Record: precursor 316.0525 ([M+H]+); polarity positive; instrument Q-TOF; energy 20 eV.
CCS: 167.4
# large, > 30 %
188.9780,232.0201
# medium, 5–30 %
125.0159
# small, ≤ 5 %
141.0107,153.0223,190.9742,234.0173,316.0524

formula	C12H14ClN3O3S
smiles	Cc1nc(CN(C)S(=O)(=O)c2ccc(Cl)cc2C)no1
